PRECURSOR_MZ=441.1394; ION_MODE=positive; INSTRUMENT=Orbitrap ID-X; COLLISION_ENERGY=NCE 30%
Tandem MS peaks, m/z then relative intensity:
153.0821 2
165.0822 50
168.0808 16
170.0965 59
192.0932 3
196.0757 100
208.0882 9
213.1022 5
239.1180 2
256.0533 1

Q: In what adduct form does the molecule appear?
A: [M+H]+
Q: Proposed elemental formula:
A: C22H21FN4O3S
Q: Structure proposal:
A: CN1c2ccc(F)cc2N(CCNC(=O)N(c2ccccc2)c2ccccc2)S1(=O)=O
